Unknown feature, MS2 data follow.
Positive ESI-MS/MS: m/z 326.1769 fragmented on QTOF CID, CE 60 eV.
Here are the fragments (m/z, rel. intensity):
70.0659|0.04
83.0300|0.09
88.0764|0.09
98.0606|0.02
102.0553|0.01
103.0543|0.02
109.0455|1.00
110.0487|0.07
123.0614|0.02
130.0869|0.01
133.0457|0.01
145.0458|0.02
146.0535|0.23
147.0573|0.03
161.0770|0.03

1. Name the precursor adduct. [M+H]+
2. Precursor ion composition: C17H25FNO4+
3. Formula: C17H24FNO4
4. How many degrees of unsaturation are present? 6
5. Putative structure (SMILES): COC(=O)C(C(C)O)N(C)C(=O)CC(C)Cc1cccc(F)c1
